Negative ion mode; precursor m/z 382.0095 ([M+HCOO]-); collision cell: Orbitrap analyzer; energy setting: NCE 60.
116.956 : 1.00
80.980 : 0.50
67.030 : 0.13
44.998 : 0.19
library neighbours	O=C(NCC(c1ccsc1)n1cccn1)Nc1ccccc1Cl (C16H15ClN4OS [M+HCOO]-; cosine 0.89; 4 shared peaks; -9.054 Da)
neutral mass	337.0110
formula	C14H12ClN3OS2
fragments	116.956 C4H2ClS-, 80.980 C4HS-, 67.030 C3H3N2-
groups	amide; thiophene; pyrazole; aryl chloride
smiles	C(=O)(NCC(c1cccs1)n1cccn1)c1ccc(Cl)s1
